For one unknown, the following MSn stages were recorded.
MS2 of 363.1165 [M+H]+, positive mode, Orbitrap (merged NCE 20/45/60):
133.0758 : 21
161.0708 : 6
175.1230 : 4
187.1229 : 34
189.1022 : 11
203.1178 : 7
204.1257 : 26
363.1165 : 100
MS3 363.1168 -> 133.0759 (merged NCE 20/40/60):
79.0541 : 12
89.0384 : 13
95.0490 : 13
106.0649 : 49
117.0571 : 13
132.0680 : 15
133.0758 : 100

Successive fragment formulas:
C18H20FN2O3S+ -(C10H11FO3S)-> C8H9N2+
Q: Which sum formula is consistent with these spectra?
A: C18H19FN2O3S
Q: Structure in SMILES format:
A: Cc1ccc(NS(=O)(=O)c2ccc(F)cc2)cc1N1CCCCC1=O
